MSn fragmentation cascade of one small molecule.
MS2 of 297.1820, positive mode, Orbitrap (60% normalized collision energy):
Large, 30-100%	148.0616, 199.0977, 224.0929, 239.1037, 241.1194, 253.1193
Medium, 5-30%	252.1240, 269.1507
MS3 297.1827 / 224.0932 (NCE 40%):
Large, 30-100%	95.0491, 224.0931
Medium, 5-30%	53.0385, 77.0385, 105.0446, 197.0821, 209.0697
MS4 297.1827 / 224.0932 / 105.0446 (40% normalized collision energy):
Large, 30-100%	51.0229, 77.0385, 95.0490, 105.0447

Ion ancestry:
C16H21N6+, minus C4H11N gives C12H10N5+
adduct: [M+H]+
formula: C16H20N6
smiles: CCN(CC)c1nc(Nc2ccccc2)c2cnn(C)c2n1
